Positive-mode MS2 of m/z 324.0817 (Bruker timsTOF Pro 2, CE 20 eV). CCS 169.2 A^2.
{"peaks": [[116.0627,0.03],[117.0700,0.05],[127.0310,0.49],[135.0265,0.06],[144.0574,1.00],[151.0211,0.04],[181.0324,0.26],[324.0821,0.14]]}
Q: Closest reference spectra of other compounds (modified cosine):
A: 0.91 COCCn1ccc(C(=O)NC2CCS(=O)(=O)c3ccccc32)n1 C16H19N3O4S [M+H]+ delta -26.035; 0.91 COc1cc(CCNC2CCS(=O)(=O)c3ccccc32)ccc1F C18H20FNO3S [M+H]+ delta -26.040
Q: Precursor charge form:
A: [M+H]+
Q: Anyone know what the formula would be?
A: C14H14FN3O3S
Q: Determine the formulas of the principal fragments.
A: 151.0211 C8H7OS+, 144.0574 C5H7FN3O+, 135.0265 C8H7S+, 127.0310 C5H4FN2O+, 117.0700 C9H9+
Q: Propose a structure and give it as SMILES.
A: Cc1[nH]nc(C(=O)NC2CCS(=O)(=O)c3ccccc32)c1F
